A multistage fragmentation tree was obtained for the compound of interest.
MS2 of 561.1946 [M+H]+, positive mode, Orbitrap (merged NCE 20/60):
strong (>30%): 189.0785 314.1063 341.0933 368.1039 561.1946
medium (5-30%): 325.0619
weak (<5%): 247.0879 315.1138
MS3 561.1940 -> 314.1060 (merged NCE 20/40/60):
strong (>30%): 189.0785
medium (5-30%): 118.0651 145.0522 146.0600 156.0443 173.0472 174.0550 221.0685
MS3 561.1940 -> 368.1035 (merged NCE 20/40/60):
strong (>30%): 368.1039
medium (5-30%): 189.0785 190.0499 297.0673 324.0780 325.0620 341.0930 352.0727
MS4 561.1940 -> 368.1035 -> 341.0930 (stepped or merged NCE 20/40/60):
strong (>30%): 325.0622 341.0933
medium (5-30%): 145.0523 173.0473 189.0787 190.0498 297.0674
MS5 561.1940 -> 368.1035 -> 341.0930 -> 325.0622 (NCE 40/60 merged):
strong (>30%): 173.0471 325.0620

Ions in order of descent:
C30H27F2N4O5+ -(C13H12FN2O2)-> C17H15FN2O3+
What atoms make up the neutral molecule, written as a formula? C30H26F2N4O5. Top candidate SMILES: c1(NC(=O)c2nn(-c3ccc(F)cc3C)cc2OCC)ccc(Oc2ccnc3cc(OC)c(OC)cc23)c(F)c1.
